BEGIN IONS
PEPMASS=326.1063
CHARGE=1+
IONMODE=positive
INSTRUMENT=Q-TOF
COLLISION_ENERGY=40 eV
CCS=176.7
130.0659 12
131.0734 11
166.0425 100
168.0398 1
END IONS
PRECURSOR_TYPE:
[M+H]+
Give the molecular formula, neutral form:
C18H16ClN3O
What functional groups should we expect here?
aniline nitrogen, benzene ring, pyrimidine, aryl chloride
Translate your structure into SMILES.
Cn1c(CN2CCc3c(Cl)cccc32)nc2ccccc2c1=O
